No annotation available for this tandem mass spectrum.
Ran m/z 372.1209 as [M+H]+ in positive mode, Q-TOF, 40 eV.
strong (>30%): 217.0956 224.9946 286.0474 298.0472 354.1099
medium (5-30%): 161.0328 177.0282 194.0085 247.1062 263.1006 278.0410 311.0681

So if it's [M+H]+, the molecule itself is 372.1209 - 1.0073 = 371.1136 Da.
Taking C13H20F3N3O4S from the 110 candidates at 10 ppm (+2.6 ppm error, RDBE 4).
Reading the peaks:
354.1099 C13H19F3N3O3S+, loss of water (H2O)
298.0472 C9H11F3N3O3S+, loss of C4H10O
286.0474 C8H11F3N3O3S+, loss of C5H10O
224.9946 C6H4F3N2O2S+, loss of C7H17NO2
217.0956 C10H12F3N2+, loss of C3H9NO4S
Observed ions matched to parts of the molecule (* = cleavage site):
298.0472 *CNc1ncc(S(=O)(=O)NCCO)cc1C(F)(F)F
286.0474 *Nc1ncc(S(=O)(=O)NCCO)cc1C(F)(F)F
217.0956 *c1cnc(NCC(*)(C)C)c(C(F)(F)F)c1
Final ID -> CC(C)(CO)CNc1ncc(S(=O)(=O)NCCO)cc1C(F)(F)F | C13H20F3N3O4S
